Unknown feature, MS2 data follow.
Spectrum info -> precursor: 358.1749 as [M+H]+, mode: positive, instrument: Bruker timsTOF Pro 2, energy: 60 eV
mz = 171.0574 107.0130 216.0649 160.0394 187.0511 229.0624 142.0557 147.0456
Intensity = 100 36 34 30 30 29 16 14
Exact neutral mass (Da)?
357.1689
Formula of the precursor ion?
C19H24N3O4+
Single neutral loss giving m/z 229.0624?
C7H15NO
Which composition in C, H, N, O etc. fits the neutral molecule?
C19H23N3O4
Which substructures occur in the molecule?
amide, benzene ring, morpholine, pyrazole
Proposed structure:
CC1CN(C(=O)c2cn(C)nc2-c2ccc3c(c2)OCCCO3)CCO1
